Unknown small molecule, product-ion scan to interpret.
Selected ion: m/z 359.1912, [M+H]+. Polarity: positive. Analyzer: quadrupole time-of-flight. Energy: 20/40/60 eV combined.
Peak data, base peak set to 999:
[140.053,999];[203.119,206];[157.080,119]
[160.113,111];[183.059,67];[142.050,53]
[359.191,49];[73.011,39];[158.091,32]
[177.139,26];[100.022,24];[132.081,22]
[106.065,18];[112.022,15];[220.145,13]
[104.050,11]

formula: C19H26N4OS
smiles: Cc1csc(C(C)(C)NC(=O)NC2CCN(c3ccccc3)CC2)n1
